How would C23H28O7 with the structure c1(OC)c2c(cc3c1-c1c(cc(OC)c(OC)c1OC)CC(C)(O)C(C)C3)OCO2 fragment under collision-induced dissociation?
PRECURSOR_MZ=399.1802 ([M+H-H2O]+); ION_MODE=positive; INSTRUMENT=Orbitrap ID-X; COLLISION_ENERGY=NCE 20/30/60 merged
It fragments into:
**5 to 30%** 255.066,256.074,285.076,300.064,312.100,315.087,316.095,343.118,357.133
**over 30%** 299.092,326.115,330.110,337.143,368.162,369.170,399.181
